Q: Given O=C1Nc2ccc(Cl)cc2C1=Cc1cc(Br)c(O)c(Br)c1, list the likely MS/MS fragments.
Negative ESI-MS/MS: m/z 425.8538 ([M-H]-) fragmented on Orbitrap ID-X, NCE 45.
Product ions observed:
[78.9184, 100%] [Br-] [345.9258, 13%] [C15H6BrClNO2-] [346.9334, 12%] [C15H7BrClNO2-] [425.8521, 17%] [C15H7Br2ClNO2-]
